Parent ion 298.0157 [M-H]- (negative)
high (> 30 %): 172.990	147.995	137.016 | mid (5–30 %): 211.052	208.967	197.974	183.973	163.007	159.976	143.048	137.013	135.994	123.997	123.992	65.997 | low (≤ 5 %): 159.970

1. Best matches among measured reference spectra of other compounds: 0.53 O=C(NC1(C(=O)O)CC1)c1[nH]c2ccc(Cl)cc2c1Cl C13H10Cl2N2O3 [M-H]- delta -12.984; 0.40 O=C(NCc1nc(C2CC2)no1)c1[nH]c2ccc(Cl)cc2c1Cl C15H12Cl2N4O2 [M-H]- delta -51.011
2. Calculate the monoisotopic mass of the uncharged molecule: 299.0228
3. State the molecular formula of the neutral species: C12H11Cl2N3O2
4. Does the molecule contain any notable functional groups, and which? amide; alcohol; benzene ring; pyrazole; aryl chloride
5. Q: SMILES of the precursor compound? CC(O)C(=O)Nc1cnn(-c2ccc(Cl)cc2Cl)c1
6. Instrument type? Bruker timsTOF Pro 2
7. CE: 60 eV
8. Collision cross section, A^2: 167.4
